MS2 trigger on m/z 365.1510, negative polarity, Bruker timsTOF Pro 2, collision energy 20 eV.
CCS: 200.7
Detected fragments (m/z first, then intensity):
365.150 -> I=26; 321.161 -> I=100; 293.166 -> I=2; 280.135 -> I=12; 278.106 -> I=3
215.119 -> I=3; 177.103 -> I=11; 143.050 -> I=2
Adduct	[M-H]-
Candidate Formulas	C21H22N2O4 (+0.9 ppm), C13H24ClF5N4 (-7.3 ppm), C9H19F5N8O2 (+8.6 ppm), C16H20F2N6O2 (-9.0 ppm), C17H32ClO2PS (+9.2 ppm); 81 CHNOPSFCl formulas within 10 ppm
Formula	C21H22N2O4
Groups	carboxylic acid, amide, benzene ring, pyridine, furan
Name	6-{[1-(1-benzofuran-2-yl)ethyl](propyl)carbamoyl}-2-methylpyridine-3-carboxylic acid
Smiles	CCCN(C(=O)c1ccc(C(=O)O)c(C)n1)C(C)c1cc2ccccc2o1
